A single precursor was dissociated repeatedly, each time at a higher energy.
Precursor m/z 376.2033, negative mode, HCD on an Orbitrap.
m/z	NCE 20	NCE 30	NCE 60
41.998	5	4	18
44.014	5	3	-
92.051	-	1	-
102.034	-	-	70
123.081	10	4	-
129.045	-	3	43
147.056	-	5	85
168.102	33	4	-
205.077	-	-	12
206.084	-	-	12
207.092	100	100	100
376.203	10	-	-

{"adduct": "[M-H]-", "formula": "C23H27N3O2", "smiles": "O=C(NC1CCCCCC1CO)C(c1ccccc1)n1cnc2ccccc21"}
